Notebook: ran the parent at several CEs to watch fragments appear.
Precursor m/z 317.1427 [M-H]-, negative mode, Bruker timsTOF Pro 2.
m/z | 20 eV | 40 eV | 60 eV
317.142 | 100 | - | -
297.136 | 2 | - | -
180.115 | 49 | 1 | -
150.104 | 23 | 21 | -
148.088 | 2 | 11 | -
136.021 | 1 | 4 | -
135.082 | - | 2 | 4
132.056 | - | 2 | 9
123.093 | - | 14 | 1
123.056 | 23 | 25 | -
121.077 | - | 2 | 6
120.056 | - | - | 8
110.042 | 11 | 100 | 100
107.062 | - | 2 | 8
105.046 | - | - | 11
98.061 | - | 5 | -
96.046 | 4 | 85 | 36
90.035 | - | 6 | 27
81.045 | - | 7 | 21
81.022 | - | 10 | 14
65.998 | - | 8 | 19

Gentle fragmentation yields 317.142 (C16H18FN4O2-) as the main ion, while stronger fragmentation makes 110.042 (C6H5FN-) the main ion.
Q: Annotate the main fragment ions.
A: 150.104 C8H12N3-; 148.088 C8H10N3-; 123.093 C7H11N2-; 123.056 C6H7N2O-; 110.042 C6H5FN-; 105.046 C6H5N2-; 96.046 C5H6NO-; 90.035 C6H4N-
Q: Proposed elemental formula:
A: C16H19FN4O2
Q: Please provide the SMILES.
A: c1cccc(NC(=O)N2CCOC(C)(c3cnn(C)c3)C2)c1F
